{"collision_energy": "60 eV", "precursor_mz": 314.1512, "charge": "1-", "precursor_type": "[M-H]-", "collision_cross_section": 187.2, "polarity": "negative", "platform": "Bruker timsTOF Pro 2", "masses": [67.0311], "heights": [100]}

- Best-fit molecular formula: C17H21N3O3
- Top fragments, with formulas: 67.0311 C3H3N2-
- What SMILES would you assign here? CCC(C)C(NC(=O)c1ccc(Cn2cccn2)cc1)C(=O)O
